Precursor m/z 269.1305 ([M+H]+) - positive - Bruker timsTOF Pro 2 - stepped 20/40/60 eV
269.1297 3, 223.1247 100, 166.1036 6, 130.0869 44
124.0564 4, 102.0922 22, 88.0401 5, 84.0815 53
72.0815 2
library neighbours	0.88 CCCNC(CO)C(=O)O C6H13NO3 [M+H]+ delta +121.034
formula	C13H17FN2O3
smiles	CCCC(NCC(=O)Nc1cccc(F)c1)C(=O)O
